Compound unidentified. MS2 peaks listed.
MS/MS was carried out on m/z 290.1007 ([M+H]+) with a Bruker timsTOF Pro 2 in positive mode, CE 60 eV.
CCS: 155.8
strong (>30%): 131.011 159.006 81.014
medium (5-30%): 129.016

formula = C13H14F3NO3
smiles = CCC(C)N(CC(=O)O)C(=O)c1ccc(F)c(F)c1F
